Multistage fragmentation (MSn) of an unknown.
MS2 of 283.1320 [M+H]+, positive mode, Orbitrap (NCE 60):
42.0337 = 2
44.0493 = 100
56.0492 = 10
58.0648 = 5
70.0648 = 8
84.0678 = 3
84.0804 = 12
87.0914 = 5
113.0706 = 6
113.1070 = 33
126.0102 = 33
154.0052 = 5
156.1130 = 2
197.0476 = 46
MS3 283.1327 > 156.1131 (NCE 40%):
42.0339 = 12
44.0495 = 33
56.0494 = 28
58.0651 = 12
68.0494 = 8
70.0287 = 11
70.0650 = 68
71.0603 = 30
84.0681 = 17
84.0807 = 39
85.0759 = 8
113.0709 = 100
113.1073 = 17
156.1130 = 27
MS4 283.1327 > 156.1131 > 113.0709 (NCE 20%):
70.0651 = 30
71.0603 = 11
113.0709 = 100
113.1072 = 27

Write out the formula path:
C13H20ClN4O+ -(C6H6ClN)-> C7H14N3O+ -(C2H5N)-> C5H9N2O+
{"formula": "C13H19ClN4O", "smiles": "O=C(NCCN1CCNCC1)Nc1ccc(Cl)cc1"}
